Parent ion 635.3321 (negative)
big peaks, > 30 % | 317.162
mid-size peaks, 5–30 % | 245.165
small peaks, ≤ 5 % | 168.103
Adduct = [2M-H]-
Formula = C16H22N4O3
Fragments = 317.162 C16H21N4O3-, 168.103 C9H14NO2-
Groups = carboxylic acid; amide; pyrrolidine
Smiles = O=C(O)C1CC2CCCCC2N1C(=O)Cn1cc(C2CC2)nn1
Instrument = Bruker timsTOF Pro 2
Collision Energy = 40 eV
Ccs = 254.7
